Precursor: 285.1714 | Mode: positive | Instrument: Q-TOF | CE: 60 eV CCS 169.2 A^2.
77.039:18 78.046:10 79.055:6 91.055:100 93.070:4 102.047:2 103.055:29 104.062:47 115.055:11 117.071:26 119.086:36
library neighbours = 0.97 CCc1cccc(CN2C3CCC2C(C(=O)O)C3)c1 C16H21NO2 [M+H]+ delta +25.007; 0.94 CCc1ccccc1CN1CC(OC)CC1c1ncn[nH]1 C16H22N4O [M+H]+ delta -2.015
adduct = [M+H]+
formula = C16H20N4O
fragments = 119.086 C9H11+; 104.062 C8H8+; 91.055 C7H7+
smiles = CCc1ccc(CN(C(=O)c2n[nH]nc2C)C2CC2)cc1
